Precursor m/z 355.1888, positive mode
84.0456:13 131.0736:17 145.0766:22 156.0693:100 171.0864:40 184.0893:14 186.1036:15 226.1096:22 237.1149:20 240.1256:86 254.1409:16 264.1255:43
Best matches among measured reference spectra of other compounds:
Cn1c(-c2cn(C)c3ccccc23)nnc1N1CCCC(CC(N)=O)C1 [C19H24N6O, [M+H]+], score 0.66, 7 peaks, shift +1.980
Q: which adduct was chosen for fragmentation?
[M+H]+
Which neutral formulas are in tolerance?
C13H25F3N6S (+0.5 ppm), C23H27FS (-0.6 ppm), C18H22N6O2 (+3.1 ppm), C16H32Cl2N2O2 (-7.2 ppm), C26H23F (+8.9 ppm); 50 CHNOPSFCl formulas within 10 ppm
Which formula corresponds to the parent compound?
C18H22N6O2
Which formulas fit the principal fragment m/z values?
264.1255 C15H14N5+; 240.1256 C13H14N5+; 226.1096 C12H12N5+
Candidate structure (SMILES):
c1(-c2nnc(N3CCOC(CC(N)=O)C3)n2C)cn(C)c2ccccc12
Instrument:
Bruker timsTOF Pro 2
Energy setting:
60 eV
CCS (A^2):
186.6
